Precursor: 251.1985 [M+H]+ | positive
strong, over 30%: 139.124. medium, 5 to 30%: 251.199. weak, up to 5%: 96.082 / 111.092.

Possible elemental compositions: C9H23FN6O (-2.1 ppm), C12H22N6 (+2.5 ppm), C11H27ClN4 (-4.8 ppm); 6 CHNOPSFCl formulas within 10 ppm. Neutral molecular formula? C12H22N6. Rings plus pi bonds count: 5. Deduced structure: CCCn1nnnc1CN1CCN2CCCC2C1. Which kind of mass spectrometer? Bruker timsTOF Pro 2. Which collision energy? 20 eV. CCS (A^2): 158.2.
